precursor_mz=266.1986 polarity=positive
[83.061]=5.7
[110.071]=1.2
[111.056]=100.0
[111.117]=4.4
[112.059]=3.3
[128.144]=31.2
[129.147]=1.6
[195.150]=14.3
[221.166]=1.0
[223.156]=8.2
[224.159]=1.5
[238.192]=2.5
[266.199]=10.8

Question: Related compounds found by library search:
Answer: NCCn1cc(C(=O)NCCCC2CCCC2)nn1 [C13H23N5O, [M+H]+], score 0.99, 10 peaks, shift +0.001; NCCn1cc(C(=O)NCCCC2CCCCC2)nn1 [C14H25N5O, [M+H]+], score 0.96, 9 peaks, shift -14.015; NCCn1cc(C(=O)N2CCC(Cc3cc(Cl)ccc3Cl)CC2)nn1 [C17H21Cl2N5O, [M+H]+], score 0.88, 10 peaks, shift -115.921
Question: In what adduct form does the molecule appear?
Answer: [M+H]+
Question: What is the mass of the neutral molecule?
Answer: 265.1903
Question: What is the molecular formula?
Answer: C13H23N5O
Question: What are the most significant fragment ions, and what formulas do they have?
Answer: 223.156 C11H19N4O+; 128.144 C8H18N+; 111.117 C8H15+
Question: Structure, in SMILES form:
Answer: NCCn1cc(C(=O)NCCC2CCCCC2)nn1
Question: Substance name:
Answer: 1-(2-aminoethyl)-N-(2-cyclohexylethyl)-1H-1,2,3-triazole-4-carboxamide
Question: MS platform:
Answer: Bruker timsTOF Pro 2
Question: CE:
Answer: 20 eV
